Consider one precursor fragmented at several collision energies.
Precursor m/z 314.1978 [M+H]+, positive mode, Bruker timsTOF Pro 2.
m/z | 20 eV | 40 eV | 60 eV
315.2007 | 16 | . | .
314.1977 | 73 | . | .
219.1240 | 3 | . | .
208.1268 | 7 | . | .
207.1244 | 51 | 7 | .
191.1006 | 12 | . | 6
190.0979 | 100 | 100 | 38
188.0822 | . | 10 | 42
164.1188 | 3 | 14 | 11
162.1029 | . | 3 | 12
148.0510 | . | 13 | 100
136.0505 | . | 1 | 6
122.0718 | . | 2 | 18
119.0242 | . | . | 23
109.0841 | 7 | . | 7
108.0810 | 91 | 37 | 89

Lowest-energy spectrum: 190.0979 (C10H12N3O+) on top. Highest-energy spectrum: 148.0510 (C7H6N3O+) on top.
Note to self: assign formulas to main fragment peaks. 207.1244 C10H15N4O+; 190.0979 C10H12N3O+; 188.0822 C10H10N3O+; 164.1188 C9H14N3+; 162.1029 C9H12N3+; 148.0510 C7H6N3O+; 122.0718 C6H8N3+; 119.0242 C6H3N2O+. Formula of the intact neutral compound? C17H23N5O. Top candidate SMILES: Cc1ccc(CNC(=O)Nc2ccc(N3CCCC3)nc2)n1C.
